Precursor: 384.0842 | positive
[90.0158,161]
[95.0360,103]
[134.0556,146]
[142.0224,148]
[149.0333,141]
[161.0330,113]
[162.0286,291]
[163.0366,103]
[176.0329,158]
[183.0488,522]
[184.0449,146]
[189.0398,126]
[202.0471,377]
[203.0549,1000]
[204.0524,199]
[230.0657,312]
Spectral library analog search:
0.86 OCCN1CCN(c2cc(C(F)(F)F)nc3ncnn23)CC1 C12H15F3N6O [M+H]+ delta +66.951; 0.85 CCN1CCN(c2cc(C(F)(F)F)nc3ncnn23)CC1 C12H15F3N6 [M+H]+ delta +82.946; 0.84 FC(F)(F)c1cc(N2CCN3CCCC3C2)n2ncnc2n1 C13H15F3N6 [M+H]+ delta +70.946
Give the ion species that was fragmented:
[M+H]+
Formulas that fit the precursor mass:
C16H13ClF3N5O (+2.2 ppm), C17H16F3N3S2 (+8.2 ppm), C11H24F2NO5PS2 (-8.4 ppm); 167 CHNOPSFCl formulas within 10 ppm
Determine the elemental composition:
C16H13ClF3N5O
Structure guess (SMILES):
FC(F)(F)c1cc(N2CCOC(c3cccc(Cl)c3)C2)n2ncnc2n1
Instrument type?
Bruker timsTOF Pro 2
Energy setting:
60 eV
CCS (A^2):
182.4
